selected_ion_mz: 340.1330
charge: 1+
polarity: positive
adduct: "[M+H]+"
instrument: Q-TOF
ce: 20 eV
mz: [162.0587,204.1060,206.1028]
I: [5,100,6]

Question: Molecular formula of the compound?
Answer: C15H21N3O4S
Question: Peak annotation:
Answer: 204.1060 C9H18NO2S+, 162.0587 C6H12NO2S+
Question: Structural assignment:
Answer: CCCCN(Cc1nc(-c2ccoc2)no1)C1CCS(=O)(=O)C1
